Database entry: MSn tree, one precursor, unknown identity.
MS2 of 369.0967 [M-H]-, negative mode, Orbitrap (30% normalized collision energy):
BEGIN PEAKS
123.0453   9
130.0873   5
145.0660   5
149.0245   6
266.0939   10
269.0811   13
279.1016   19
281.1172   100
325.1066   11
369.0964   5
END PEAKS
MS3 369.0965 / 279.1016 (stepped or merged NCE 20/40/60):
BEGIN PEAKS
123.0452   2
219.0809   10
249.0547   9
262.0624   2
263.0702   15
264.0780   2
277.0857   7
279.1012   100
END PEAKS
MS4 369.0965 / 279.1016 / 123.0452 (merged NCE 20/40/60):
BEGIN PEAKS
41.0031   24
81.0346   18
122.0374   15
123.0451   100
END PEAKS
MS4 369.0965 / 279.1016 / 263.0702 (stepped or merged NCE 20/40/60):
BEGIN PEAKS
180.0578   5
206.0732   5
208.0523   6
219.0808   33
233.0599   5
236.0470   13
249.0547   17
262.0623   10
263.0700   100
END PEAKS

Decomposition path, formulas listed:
C20H17O7-, minus C2H2O4 gives C18H15O3-, minus C11H8O gives C7H7O2-
C20H17O7-, minus C2H2O4 gives C18H15O3-, minus CH4 gives C17H11O3-
formula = C20H18O7
class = Depsides and depsidones
smiles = CC=C(C)c1c2c(c(C)c(O)c1C(=O)O)OC(=O)c1c(C)cc(O)cc1O2
name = aspergillusidone A
